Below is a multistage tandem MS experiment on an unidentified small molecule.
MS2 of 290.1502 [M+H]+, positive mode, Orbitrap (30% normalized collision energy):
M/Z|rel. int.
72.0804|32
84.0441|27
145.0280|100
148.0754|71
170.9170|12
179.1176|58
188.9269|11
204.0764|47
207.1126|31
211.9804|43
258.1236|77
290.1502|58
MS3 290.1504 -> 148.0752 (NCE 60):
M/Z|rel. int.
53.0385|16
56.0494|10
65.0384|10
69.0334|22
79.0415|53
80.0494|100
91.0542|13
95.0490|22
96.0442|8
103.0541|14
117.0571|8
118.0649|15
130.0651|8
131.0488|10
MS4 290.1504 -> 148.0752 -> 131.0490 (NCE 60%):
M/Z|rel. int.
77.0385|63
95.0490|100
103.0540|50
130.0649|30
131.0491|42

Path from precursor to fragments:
C15H20N3O3+ -(C6H10N2O2)-> C9H10NO+ -(H3N)-> C9H7O+
{"formula": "C15H19N3O3", "smiles": "O1CCC(N(C)C(=O)C2CCC(=O)N2)C1c1cccnc1"}
